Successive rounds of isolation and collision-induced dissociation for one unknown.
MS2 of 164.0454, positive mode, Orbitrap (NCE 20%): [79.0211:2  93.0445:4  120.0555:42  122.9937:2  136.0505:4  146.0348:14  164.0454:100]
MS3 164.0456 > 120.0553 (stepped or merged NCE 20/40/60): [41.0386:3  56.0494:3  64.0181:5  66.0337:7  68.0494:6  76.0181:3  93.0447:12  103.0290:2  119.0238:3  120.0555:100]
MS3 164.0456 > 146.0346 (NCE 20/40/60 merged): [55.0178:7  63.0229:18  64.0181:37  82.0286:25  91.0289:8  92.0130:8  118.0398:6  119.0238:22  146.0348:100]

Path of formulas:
C7H6N3O2+ -(CO2)-> C6H6N3+
C7H6N3O2+ -(H2O)-> C7H4N3O+
Adduct	[M+H]+
Formula	C7H5N3O2
Smiles	O=C(O)c1ccc2cncnn12
